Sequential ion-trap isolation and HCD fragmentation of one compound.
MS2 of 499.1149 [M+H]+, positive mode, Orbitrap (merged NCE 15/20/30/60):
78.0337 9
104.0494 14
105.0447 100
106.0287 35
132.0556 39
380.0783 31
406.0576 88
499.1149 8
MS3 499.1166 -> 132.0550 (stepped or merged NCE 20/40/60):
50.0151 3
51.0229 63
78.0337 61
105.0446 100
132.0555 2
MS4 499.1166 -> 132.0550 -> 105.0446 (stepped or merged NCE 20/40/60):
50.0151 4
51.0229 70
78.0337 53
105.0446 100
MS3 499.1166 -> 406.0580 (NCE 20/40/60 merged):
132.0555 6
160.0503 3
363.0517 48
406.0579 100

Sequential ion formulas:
C23H18F3N6O2S+ -(C6H7N)-> C17H11F3N5O2S+
Formula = C23H17F3N6O2S
Smiles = O=C(CSc1nnc(-c2ccncc2)n1-c1cccc(C(F)(F)F)c1)NC(=O)Nc1ccccc1
